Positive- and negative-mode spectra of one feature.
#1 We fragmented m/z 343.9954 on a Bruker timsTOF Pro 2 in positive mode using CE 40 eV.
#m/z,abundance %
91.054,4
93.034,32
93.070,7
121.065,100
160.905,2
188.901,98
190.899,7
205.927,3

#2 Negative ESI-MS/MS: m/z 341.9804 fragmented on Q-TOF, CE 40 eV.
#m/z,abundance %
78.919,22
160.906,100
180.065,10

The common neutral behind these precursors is 342.9881 from 343.9954 as [M+H]+, 342.9877 from 341.9804 as [M-H]-.
Q: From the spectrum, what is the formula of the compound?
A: C13H14BrNO3S
Q: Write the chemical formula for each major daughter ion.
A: from the [M-H]- precursor, 180.065 C9H10NO3-; 160.906 C4H2BrS-; 78.919 Br-
Q: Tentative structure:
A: O=C(NC1C2CCC(C2)C1C(=O)O)c1sccc1Br
